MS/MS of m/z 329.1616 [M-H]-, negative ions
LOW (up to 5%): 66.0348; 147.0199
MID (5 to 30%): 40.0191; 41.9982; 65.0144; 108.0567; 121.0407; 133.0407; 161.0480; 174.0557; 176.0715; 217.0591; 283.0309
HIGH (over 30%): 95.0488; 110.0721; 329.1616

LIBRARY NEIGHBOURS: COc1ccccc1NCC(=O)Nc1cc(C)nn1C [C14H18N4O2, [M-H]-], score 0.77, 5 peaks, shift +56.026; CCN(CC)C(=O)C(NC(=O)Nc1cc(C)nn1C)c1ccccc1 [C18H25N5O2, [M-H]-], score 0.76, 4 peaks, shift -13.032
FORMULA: C17H22N4O3
FRAGMENTS: 121.0407 C6H5N2O-; 110.0721 C5H8N3-; 108.0567 C5H6N3-; 95.0488 C4H5N3-; 65.0144 C3HN2-
DIAGNOSTIC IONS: 41.9982 = cyanate
SMILES: COc1cc2c(cc1OC)CN(C(=O)Nc1cc(C)nn1C)CC2
INSTRUMENT: Orbitrap ID-X, MSn scans merged into one pseudo-MS2
COLLISION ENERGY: merged NCE 20/30/40/60
